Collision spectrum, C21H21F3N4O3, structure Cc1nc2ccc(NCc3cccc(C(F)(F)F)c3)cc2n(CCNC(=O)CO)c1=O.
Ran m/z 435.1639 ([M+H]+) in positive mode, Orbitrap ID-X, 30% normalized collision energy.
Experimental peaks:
LARGE (over 30%): [102.0549 [C4H8NO2+]; 175.0741 [C9H9N3O+]; 334.1162 [C17H15F3N3O+]]
MEDIUM (5 to 30%): [276.1219; 360.1314 [C19H17F3N3O+]; 435.1631 [C21H22F3N4O3+]]
SMALL (up to 5%): [159.0418 [C8H6F3+]; 176.0822 [C9H10N3O+]]
